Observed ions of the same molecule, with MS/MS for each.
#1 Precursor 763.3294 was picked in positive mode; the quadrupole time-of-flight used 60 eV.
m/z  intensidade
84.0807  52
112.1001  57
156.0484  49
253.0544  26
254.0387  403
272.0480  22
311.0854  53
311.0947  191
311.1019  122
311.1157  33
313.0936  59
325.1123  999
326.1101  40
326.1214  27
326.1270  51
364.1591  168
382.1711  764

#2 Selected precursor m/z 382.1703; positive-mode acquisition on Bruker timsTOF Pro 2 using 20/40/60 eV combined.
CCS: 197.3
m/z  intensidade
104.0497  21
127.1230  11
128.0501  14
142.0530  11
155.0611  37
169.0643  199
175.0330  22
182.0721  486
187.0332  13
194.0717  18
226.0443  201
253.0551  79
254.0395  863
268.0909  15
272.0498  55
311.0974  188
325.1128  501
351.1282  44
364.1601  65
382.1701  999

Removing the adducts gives 381.1611 from 763.3294 as [2M+H]+, 381.1630 from 382.1703 as [M+H]+.
Formula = C20H23N5OS
Fragments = from the [M+H]+ precursor, 325.1128 C17H17N4OS+; 311.0974 C16H15N4OS+; 254.0395 C13H8N3OS+; 253.0551 C13H9N4S+; 226.0443 C12H8N3S+
Smiles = CC1CN(C(=O)c2csc(-c3cnn(-c4ccccc4)c3)n2)C(C)CN1C
